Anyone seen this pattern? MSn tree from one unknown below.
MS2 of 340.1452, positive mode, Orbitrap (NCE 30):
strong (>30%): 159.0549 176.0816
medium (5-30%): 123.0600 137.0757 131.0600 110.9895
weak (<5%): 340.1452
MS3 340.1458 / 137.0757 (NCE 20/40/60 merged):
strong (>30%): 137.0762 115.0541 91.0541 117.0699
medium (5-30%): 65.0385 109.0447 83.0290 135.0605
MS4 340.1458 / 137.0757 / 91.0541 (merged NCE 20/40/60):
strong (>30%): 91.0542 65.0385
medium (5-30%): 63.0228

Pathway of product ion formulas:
C19H19FN3O2+, minus C10H9N3O2 gives C9H10F+, minus C2H3F gives C7H7+
ADDUCT	[M+H]+
FORMULA	C19H18FN3O2
SMILES	c1(-c2nccnc2CNC(=O)CCc2ccc(F)c(C)c2)ccoc1
